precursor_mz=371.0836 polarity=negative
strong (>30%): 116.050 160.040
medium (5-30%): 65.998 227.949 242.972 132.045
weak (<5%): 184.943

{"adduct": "[M-H]-", "neutral_mass": "372.0922", "formula": "C19H14F2N2O4", "fragments": "160.040 C9H6NO2-, 116.050 C8H6N-, 65.998 C3NO-", "smiles": "O=C(CNC(=O)c1ccccc1)OCc1cc(-c2ccc(F)cc2F)on1", "instrument": "Orbitrap ID-X", "collision_energy": "NCE 60"}
